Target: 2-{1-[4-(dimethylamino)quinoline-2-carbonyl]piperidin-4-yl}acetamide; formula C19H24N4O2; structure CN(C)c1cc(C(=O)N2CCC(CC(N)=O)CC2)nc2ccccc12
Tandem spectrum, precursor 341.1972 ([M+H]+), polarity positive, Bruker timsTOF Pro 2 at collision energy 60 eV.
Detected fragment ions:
156.069 (100, C10H8N2+), 129.058 (84, C9H7N+), 169.077 (77, C11H9N2+), 171.093 (73, C11H11N2+), 155.062 (61, C10H7N2+), 130.066 (45, C9H8N+), 143.073 (34), 144.081 (33), 103.055 (25), 154.066 (22, C11H8N+), 128.051 (22, C9H6N+)
CCS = 182.6
